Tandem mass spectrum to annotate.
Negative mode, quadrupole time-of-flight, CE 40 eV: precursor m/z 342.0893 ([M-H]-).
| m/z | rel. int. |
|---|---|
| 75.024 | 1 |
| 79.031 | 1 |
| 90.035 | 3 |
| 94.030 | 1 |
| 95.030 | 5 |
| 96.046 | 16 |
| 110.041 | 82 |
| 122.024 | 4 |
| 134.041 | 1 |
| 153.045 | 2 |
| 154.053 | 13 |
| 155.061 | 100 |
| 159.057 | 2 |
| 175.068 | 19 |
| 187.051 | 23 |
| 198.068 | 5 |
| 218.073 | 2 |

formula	C17H14FN3O4
groups	carboxylic acid, amide, benzene ring, furan, pyrazole, aryl fluoride
smiles	Cc1c(C(=O)NCc2ccc(C(=O)O)o2)cnn1-c1ccccc1F
name	5-({[1-(2-fluorophenyl)-5-methyl-1H-pyrazol-4-yl]formamido}methyl)furan-2-carboxylic acid
